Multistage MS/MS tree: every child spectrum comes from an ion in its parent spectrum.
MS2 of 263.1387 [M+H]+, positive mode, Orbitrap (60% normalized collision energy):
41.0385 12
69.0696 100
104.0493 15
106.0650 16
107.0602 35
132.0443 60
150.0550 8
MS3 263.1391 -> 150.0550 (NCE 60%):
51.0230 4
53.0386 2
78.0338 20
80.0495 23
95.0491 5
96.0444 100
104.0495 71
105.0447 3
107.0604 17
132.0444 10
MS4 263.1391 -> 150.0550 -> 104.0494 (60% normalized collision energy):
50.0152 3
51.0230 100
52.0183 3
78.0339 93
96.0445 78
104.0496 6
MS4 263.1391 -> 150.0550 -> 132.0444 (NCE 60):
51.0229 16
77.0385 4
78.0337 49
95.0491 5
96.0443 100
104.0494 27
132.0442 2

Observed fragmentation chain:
C14H19N2O3+ -(C6H11NO)-> C8H8NO2+ -(CH2O2)-> C7H6N+
C14H19N2O3+ -(C6H11NO)-> C8H8NO2+ -(H2O)-> C8H6NO+
formula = C14H18N2O3
smiles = C1CCC(C(=O)NC(CC(=O)O)c2ccccn2)C1
